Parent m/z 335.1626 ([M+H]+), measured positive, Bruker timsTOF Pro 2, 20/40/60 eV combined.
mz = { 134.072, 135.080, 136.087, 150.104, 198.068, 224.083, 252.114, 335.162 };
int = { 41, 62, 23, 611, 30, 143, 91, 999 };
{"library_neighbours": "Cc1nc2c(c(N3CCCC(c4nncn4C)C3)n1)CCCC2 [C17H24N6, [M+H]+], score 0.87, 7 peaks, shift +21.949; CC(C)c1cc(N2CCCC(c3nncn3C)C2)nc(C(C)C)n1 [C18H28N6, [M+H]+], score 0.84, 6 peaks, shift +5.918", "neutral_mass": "334.1542", "candidate_formulas": "C18H18N6O (+3.3 ppm), C20H24F2S (-4.1 ppm), C15H24F2N2O2S (+8.0 ppm); 47 CHNOPSFCl formulas within 10 ppm", "formula": "C18H18N6O", "smiles": "Cn1cnnc1C1CCCN(c2ncnc3c2oc2ccccc23)C1"}
